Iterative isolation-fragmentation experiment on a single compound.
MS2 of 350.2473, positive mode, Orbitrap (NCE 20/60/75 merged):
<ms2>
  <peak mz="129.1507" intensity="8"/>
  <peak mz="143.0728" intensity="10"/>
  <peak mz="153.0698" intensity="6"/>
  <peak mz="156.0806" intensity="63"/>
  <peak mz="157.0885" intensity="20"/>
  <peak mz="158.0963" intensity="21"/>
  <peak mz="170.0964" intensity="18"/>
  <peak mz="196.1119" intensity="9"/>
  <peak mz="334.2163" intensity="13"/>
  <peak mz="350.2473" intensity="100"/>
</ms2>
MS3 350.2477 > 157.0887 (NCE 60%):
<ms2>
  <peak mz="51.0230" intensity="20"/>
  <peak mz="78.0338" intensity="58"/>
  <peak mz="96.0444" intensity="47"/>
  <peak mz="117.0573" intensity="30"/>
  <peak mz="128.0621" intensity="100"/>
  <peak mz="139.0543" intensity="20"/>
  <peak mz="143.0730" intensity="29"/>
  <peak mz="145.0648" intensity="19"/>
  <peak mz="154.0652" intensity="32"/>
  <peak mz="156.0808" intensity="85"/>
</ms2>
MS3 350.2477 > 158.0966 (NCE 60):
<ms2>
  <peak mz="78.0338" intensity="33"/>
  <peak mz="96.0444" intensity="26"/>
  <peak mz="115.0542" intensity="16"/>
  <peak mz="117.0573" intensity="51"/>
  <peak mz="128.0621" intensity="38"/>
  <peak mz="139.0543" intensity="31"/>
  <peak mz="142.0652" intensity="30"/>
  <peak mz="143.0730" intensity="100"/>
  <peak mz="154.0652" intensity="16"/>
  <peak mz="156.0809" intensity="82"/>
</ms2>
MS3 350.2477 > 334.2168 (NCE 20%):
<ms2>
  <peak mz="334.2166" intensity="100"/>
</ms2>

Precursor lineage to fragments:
C24H32NO+ -(C13H21O)-> C11H11N+
C24H32NO+ -(C13H20O)-> C11H12N+
C24H32NO+ -(CH4)-> C23H28NO+
adduct	[M+H]+
formula	C24H31NO
class	Steroids and steroid derivatives / Androstane steroids
smiles	CC12CCC(O)CC1=CCC1C2CCC2(C)C(c3cccnc3)=CCC12
name	Abiraterone
